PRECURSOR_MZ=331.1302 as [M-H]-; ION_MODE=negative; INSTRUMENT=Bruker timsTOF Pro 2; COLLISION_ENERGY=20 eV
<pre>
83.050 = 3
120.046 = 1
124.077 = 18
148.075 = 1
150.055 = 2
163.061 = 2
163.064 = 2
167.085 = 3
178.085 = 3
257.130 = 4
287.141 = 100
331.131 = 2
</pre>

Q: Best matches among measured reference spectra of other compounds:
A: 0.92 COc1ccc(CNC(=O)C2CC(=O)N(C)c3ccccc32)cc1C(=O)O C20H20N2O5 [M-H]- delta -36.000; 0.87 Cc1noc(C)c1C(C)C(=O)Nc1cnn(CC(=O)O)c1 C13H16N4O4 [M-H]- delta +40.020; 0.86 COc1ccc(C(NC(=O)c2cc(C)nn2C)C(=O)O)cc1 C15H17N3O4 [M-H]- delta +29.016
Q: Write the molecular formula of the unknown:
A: C17H20N2O5
Q: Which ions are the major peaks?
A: 287.141 C16H19N2O3-; 257.130 C15H17N2O2-; 124.077 C7H10NO-
Q: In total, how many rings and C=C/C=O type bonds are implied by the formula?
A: 9
Q: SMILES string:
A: COc1ccc(CNC(=O)CCc2c(C)noc2C)cc1C(=O)O
